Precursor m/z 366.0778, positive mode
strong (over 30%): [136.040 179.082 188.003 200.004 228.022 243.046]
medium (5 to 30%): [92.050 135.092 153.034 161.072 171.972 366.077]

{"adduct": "[M+H]+", "formula": "C17H17Cl2N3O2", "precursor_ion": "C17H18Cl2N3O2+", "groups": "carboxylic acid, tertiary amine, aniline nitrogen, benzene ring, pyridine, piperazine, aryl chloride", "smiles": "O=C(O)c1cccnc1CN1CCN(c2ccc(Cl)cc2Cl)CC1", "instrument": "Bruker timsTOF Pro 2", "collision_energy": "40 eV", "ccs": "185.6"}
